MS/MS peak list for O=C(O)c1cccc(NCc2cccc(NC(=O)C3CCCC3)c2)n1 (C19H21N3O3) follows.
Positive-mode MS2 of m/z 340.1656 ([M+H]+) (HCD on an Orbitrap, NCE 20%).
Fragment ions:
strong (>30%): 202.123 [C13H16NO+] 340.166 [C19H22N3O3+] 244.108 [C13H14N3O2+]
medium (5-30%): 322.155 [C19H20N3O2+] 294.160 [C18H20N3O+]
weak (<5%): 209.071 [C13H9N2O+] 220.133 226.097 [C13H12N3O+]
